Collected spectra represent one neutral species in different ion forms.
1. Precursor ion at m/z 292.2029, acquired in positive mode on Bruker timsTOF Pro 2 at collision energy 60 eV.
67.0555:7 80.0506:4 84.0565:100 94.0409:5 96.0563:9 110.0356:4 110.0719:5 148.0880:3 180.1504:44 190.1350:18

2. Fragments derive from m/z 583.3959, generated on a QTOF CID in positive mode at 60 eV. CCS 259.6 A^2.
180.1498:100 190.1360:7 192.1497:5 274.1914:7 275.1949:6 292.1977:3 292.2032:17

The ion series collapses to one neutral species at 291.1956 from 292.2029 as [M+H]+; 291.1943 from 583.3959 as [2M+H]+.
FORMULA: C16H25N3O2
FRAGMENTS: from the [2M+H]+ precursor, 292.2032 C16H26N3O2+; 274.1914 C16H24N3O+; 192.1497 C11H18N3+; 180.1498 C10H18N3+
SMILES: O=C(Nc1cc(C2CCCCCC2)[nH]n1)C1CCOCC1
